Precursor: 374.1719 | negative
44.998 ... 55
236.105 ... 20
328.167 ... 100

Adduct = [M+HCOO]-
Formula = C18H23N3O3
Smiles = O=C(COCc1ccccc1)NC1CC(Cn2ccnc2)CC1O
Instrument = Orbitrap ID-X
Collision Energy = NCE 20
